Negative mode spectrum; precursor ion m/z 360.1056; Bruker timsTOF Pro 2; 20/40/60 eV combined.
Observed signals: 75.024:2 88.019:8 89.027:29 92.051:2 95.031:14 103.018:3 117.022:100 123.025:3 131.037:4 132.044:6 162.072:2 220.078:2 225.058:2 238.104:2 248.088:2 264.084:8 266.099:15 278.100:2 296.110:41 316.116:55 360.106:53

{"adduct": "[M-H]-", "neutral_mass": "361.1126", "precursor_ion": "C19H16F2NO4-", "neutral_losses": "CO2 (carbon dioxide) to 316.116", "formula": "C19H17F2NO4", "rdbe": "11", "groups": "carboxylic acid; amide; benzene ring; aryl fluoride", "smiles": "O=C(O)c1ccc(C(=O)NCC2CCOC2c2ccc(F)cc2)c(F)c1"}
